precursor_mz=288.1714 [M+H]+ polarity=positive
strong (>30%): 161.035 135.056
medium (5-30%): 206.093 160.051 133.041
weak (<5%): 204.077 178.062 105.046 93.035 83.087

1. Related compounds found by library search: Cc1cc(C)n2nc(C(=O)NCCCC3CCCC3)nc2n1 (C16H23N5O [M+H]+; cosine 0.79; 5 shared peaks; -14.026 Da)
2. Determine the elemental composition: C16H21N3O2
3. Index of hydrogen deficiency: 8
4. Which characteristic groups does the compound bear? amide; benzene ring
5. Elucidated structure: CCN(C(=O)c1ccc2oc(N)nc2c1)C1CCCCC1
6. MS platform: Bruker timsTOF Pro 2
7. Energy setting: 40 eV
8. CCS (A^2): 169.3
